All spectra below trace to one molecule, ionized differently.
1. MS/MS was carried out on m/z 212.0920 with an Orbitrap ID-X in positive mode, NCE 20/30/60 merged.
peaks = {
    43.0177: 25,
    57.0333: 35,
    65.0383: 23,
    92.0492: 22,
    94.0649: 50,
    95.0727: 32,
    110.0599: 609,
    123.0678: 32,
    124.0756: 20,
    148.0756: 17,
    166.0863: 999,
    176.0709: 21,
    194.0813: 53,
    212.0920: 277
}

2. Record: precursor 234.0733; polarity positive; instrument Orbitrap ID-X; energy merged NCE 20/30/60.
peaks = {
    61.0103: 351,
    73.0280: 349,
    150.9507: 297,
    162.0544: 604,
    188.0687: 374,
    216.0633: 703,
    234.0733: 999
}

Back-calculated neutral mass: 211.0847 from 212.0920 as [M+H]+, 211.0841 from 234.0733 as [M+Na]+.
What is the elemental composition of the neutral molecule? C10H13NO4
Annotate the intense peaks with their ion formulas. from the [M+Na]+ precursor, 216.0633 C10H11NNaO3+; 188.0687 C9H11NNaO2+; 162.0544 C9H8NO2+; 73.0280 C3H5O2+
Structural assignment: Cc1ccn(CC(C)(O)C(=O)O)c(=O)c1
